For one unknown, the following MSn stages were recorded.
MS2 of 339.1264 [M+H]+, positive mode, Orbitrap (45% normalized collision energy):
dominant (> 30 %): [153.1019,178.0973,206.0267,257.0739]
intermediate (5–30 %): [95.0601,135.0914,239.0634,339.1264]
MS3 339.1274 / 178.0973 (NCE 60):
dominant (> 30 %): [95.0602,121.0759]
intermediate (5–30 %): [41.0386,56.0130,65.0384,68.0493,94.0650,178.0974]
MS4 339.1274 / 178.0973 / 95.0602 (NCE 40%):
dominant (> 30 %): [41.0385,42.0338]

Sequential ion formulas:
C18H19N4OS+, minus C9H7NS gives C9H12N3O+, minus C4H5NO gives C5H7N2+
{"formula": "C18H18N4OS", "smiles": "c1sc(-c2ccccc2)nc1C(=O)N1CC(Cn2cc(C)cn2)C1"}
